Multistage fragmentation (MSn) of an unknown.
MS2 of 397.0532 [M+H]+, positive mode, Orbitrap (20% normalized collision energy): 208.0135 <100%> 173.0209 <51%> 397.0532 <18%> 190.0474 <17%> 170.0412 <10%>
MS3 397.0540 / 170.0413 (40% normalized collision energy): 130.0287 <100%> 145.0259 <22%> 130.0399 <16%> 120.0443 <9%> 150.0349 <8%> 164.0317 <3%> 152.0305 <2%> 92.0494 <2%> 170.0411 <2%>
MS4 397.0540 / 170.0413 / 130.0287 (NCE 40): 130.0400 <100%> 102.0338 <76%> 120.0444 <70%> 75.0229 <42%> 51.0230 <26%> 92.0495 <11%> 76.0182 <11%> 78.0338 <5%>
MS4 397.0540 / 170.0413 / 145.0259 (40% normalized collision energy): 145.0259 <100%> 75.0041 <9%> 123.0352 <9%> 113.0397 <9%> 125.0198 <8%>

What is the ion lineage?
C16H12ClF6N2O+, minus C8H6ClF4N gives C8H6F2NO+, minus F2H2 gives C8H4NO+
Suggest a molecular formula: C16H11ClF6N2O. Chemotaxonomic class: Trifluoromethylbenzenes. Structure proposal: O=C(NCCc1ncc(C(F)(F)F)cc1Cl)c1ccccc1C(F)(F)F. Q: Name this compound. Fluopyram.
